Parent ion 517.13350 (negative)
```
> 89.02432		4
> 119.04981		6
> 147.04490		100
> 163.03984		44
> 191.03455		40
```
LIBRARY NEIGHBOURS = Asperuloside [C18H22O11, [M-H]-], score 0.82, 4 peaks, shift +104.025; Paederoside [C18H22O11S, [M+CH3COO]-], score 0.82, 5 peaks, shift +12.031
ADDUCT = [M-H]-
CANDIDATE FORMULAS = C19H30ClF2N2O8P (+2.2 ppm), C22H21ClF6N6 (-2.4 ppm), C21H30N2O9S2 (+2.9 ppm), C15H29ClFN8O5PS (+3.1 ppm), C25H26O12 (-3.2 ppm); 276 CHNOPSFCl formulas within 5 ppm
FORMULA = C25H26O12
DIAGNOSTIC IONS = 163.03984 = coumarate
RDBE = 13
CLASS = Cinnamic acids and derivatives
NP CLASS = Terpenoids / Monoterpenoids / Iridoids monoterpenoids
GROUPS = ester, lactone, phenol, alcohol, glycoside, benzene ring
SMILES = O=C(C=Cc1ccc(O)cc1)OCC1=CC2OC(=O)C3=COC(OC4OC(CO)C(O)C(O)C4O)C1C32
NAME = 10-O-Coumaroyl-10-O-deacetylasperuloside
REPORTED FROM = Daphniphyllum himalense, Daphniphyllum himalaense, Daphniphyllum angustifolium
INSTRUMENT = Orbitrap ID-X
COLLISION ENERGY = NCE 30%
